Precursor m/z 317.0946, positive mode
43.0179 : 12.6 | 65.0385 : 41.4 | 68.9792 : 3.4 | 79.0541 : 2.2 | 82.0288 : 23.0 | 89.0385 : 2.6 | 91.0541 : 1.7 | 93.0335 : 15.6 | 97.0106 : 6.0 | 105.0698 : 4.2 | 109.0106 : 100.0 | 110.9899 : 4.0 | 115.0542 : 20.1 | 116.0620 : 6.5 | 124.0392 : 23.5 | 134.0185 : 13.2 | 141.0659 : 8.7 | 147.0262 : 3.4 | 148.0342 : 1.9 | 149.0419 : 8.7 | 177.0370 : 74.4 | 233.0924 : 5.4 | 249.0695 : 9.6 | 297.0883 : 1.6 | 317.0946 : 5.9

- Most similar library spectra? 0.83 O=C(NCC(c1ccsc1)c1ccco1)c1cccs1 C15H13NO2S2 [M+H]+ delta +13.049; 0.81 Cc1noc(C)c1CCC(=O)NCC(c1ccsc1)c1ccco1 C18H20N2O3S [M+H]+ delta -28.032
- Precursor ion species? [M+H]+
- Monoisotopic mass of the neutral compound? 316.0882
- what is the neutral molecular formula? C16H16N2O3S
- Determine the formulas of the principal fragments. 177.0370 C10H9OS+; 109.0106 C6H5S+; 65.0385 C5H5+
- Functional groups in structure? amide, furan, thiophene
- Write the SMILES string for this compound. Cc1noc(C)c1C(=O)NCC(c1ccco1)c1cccs1
- Instrument: Orbitrap ID-X, MSn scans merged into one pseudo-MS2
- Energy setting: merged NCE 15/20/40/60
